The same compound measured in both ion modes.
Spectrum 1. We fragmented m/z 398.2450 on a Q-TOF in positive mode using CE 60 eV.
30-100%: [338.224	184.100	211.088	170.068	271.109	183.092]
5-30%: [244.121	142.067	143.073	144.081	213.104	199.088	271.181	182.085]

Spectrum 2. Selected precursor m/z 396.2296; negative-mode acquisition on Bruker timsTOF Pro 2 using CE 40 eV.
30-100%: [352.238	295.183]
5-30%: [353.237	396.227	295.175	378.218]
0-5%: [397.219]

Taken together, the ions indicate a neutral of 397.2377 from 398.2450 as [M+H]+; 397.2369 from 396.2296 as [M-H]-.
Which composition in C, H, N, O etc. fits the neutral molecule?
C23H31N3O3
Major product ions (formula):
from the [M+H]+ precursor, 338.224 C21H28N3O+; 271.109 C15H15N2O3+; 211.088 C13H11N2O+; 184.100 C12H12N2+; 183.092 C12H11N2+
Structure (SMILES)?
O=C(c1ccc(-n2nc(C)c(CCC(=O)O)c2C)cc1)N1CCCC(CCC)C1
